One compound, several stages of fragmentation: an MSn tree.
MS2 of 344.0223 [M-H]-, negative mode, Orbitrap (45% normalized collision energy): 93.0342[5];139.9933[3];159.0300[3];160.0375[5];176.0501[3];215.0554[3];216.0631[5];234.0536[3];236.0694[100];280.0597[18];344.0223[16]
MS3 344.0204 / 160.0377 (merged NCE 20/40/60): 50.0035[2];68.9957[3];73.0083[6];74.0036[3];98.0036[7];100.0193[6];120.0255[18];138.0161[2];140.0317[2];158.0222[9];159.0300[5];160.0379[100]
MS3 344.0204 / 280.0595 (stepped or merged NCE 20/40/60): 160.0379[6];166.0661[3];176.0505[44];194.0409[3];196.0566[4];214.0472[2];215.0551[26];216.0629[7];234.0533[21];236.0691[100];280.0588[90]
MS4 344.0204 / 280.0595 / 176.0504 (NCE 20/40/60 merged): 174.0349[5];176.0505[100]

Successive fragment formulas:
C14H9F3NO4S-, minus C7H4O4S gives C7H5F3N-
{"formula": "C14H10F3NO4S", "smiles": "O=C(O)c1ccc(S(=O)(=O)Nc2cccc(C(F)(F)F)c2)cc1"}
